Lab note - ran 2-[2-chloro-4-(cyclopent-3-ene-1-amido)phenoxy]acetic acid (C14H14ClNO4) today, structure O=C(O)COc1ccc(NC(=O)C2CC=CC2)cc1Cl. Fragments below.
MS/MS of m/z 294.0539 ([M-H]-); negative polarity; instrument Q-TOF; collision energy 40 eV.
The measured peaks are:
140.998 39
200.072 6 C12H10NO2-
236.049 100 C12H11ClNO2-
Ion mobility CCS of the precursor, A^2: 175.7
